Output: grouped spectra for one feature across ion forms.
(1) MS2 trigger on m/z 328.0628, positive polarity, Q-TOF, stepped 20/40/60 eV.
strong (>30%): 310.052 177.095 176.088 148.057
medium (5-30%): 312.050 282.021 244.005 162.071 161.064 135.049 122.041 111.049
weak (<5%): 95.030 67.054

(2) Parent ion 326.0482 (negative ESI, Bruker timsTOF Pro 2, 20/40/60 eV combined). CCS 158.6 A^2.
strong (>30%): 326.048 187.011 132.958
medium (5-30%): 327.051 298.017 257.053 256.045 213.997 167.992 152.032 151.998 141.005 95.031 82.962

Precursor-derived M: 327.0555 from 328.0628 as [M+H]+, 327.0555 from 326.0482 as [M-H]-.
Q: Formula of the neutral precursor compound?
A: C12H13F4NO3S
Q: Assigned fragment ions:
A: from the [M+H]+ precursor, 310.052 C12H12F4NO2S+, 282.021 C10H8F4NO2S+, 244.005 C7H6F4NO2S+, 177.095 C11H12FN+, 162.071 C10H9FN+
Q: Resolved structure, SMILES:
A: O=S(=O)(c1cc(F)ccc1NCC1(O)CCC1)C(F)(F)F
